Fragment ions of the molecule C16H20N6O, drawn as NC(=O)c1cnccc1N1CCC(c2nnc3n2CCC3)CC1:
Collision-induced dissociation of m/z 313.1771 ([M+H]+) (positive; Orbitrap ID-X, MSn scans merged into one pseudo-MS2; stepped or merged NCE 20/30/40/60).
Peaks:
MAJOR (over 30%): 169.076	187.087	296.151	313.177. MODERATE (5 to 30%): 67.054	78.034	115.054	133.040	159.092	162.103	168.068	176.118	278.140. MINOR (up to 5%): 65.039	150.091	150.103.
